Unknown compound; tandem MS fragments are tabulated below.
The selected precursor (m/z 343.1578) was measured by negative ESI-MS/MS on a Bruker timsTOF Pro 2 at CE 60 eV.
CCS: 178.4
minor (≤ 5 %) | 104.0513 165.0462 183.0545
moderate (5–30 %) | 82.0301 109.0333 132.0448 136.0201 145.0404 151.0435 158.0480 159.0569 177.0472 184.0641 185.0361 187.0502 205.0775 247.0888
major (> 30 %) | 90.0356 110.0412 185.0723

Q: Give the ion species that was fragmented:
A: [M-H]-
Q: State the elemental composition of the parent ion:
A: C18H20FN4O2-
Q: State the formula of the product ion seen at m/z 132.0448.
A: C8H6NO-
Q: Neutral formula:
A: C18H21FN4O2
Q: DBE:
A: 10
Q: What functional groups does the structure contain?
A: amide; benzene ring; pyrrolidine; pyrazole; aryl fluoride
Q: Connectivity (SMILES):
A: CC(=O)Nc1ccc(F)c(C(=O)N2CCC(Cc3cnn(C)c3)C2)c1
